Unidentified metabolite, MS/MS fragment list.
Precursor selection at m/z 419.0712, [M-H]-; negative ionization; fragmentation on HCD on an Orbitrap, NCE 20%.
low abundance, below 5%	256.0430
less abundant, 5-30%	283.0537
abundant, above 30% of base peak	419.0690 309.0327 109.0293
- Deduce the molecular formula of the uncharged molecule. C22H16N2O5S
- Candidate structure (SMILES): O=C(Nc1nc(-c2ccc(O)c(O)c2)c(-c2ccccc2)s1)c1ccc(O)c(O)c1
- Identified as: COH29
